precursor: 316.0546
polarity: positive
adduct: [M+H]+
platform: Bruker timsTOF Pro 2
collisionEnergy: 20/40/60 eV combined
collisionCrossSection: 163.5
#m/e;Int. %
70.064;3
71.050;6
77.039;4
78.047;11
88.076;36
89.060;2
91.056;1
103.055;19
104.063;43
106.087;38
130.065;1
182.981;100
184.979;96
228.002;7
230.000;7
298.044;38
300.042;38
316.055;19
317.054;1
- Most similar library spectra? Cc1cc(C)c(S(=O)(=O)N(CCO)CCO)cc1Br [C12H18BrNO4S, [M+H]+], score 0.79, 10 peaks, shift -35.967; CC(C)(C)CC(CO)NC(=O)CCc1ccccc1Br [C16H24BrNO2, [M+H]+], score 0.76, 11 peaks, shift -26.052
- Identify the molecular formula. C13H18BrNO3
- Observed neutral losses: H2O (water) to 298.044
- Informative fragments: 77.039 = phenyl
- Compound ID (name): 2-(4-bromo-2-methylphenyl)-N-(1,3-dihydroxy-2-methylpropan-2-yl)acetamide
- SMILES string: Cc1cc(Br)ccc1CC(=O)NC(C)(CO)CO
